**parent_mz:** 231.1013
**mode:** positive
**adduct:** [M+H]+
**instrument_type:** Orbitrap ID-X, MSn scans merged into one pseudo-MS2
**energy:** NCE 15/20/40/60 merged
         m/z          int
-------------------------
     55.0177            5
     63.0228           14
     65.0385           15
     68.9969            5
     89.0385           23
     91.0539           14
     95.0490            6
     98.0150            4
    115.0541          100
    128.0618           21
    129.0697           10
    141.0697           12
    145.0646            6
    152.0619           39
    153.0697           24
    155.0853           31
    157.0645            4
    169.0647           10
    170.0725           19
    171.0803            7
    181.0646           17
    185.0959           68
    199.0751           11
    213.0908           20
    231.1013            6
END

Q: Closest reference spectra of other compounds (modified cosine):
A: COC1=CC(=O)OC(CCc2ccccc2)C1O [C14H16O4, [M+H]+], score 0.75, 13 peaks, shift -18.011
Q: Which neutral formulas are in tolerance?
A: C14H14O3 (-1.2 ppm), C5H16FN4O3P (-1.7 ppm), C6H16ClFN4O2 (-2.4 ppm), C9H15ClN4O (+2.5 ppm), C7H14N6OS (-4.2 ppm); 8 CHNOPSFCl formulas within 5 ppm
Q: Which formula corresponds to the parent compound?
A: C14H14O3
Q: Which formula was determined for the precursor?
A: C14H15O3+
Q: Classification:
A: Kavalactones
Q: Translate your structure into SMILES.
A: COC1=CC(=O)OC(C=Cc2ccccc2)C1
Q: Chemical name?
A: Kawain
Q: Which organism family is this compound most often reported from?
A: Piperaceae
